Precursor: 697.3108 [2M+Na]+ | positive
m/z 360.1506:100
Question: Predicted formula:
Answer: C17H21F2N3O2
Question: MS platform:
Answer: Bruker timsTOF Pro 2
Question: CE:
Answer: 20 eV
Question: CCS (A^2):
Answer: 248.7
